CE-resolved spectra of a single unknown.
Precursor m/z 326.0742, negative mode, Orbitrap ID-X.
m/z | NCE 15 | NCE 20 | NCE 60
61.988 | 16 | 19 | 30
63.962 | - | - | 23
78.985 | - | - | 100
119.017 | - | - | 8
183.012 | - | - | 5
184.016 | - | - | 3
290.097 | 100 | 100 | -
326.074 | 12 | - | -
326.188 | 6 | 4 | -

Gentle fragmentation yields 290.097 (C14H16N3O2S-) as the main ion, while stronger fragmentation makes 78.985 (CH3O2S-) the main ion.
Question: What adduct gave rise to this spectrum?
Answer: [M+Cl]-
Question: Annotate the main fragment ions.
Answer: 290.097 C14H16N3O2S-; 78.985 CH3O2S-; 63.962 O2S-
Question: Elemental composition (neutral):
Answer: C14H17N3O2S
Question: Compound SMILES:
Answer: Cc1ccc2ncnc(NCC3(S(C)(=O)=O)CC3)c2c1
